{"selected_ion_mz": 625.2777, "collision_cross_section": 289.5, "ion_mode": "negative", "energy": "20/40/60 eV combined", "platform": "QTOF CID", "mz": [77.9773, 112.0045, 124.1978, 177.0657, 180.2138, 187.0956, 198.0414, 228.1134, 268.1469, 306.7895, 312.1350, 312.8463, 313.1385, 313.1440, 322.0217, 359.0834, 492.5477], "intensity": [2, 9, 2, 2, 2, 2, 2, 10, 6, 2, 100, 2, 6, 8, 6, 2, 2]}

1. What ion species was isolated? [2M-H]-
2. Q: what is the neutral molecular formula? C17H19N3O3
3. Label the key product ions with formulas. 312.1350 C17H18N3O3-; 268.1469 C16H18N3O-; 228.1134 C13H14N3O-
4. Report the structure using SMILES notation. CC(Cc1ccc(NC(=O)c2cnn(C3CC3)c2)cc1)C(=O)O
